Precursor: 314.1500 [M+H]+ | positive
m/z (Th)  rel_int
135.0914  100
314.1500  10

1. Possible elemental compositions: C8H21FN7O3P (-0.1 ppm), C17H19N3O3 (+0.3 ppm), C14H23ClF3NO (+2.2 ppm); 17 CHNOPSFCl formulas within 5 ppm
2. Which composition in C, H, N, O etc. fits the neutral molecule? C17H19N3O3
3. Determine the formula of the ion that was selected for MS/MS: C17H20N3O3+
4. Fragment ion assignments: 135.0914 C8H11N2+
5. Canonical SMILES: COC(=O)c1ccc(C(=O)NCc2cc(C3CC3)n(C)n2)cc1
6. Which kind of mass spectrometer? Orbitrap ID-X
7. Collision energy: NCE 20%
